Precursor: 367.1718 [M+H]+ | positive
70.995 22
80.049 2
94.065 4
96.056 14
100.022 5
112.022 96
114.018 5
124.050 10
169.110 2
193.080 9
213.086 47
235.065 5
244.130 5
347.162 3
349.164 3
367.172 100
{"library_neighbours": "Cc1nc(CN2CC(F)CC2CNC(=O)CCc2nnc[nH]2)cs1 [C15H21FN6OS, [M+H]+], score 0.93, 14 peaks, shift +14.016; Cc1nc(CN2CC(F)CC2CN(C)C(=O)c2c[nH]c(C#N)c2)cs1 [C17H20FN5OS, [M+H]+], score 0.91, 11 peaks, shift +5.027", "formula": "C16H23FN6OS", "precursor_ion": "C16H24FN6OS+", "smiles": "Cc1nc(CN2CC(F)CC2CN(C)C(=O)CCc2nnc[nH]2)cs1", "instrument": "Bruker timsTOF Pro 2", "collision_energy": "20/40/60 eV combined", "ccs": "179.9"}
